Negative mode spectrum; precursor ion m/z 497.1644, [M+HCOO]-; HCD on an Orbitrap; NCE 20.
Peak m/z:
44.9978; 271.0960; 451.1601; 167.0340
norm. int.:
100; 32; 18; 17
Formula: C22H28O10
Precursor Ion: C23H29O12-
Rdbe: 9
Np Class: Polyketides > Chromanes > Chromones
Smiles: COc1c2c(cc3oc(C)cc(=O)c13)OC(C(C)(C)OC1OC(CO)C(O)C(O)C1O)C2
Name: 5-O-Methylvisammioside
Main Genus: Saposhnikovia
